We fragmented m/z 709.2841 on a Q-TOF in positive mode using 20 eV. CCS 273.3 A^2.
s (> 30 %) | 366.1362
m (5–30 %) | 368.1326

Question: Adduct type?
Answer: [2M+Na]+
Question: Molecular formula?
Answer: C17H21N5OS
Question: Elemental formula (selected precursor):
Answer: C34H42N10NaO2S2+
